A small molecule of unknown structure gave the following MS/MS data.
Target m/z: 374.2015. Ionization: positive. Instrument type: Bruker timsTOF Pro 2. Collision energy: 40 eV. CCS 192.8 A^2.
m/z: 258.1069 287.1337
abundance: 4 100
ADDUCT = [M+H]+
FORMULA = C19H27N5OS
SMILES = C(CNc1cc(N2CCCCC2)ncn1)(c1cccs1)N1CCOCC1
